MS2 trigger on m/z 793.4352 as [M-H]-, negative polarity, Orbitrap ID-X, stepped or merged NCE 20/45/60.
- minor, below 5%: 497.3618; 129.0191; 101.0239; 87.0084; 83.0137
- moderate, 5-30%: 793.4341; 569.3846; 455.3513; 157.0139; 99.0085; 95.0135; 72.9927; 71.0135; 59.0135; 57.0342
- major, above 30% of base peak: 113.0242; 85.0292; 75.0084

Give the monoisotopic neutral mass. 794.4453
What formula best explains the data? C42H66O14
Which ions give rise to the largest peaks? 113.0242 C5H5O3-; 85.0292 C4H5O2-; 75.0084 C2H3O3-
Biosynthetic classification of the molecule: Terpenoids; Triterpenoids; Oleanane triterpenoids
Name: Wedelin
Candidate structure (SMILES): CC1(C)CCC2(C(=O)OC3OC(CO)C(O)C(O)C3O)CCC3(C)C(=CCC4C5(C)CCC(OC6OC(C(=O)O)C(O)C(O)C6O)C(C)(C)C5CCC43C)C2C1
Known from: Panax japonicus, Chenopodium quinoa, Panax stipuleanatus and others
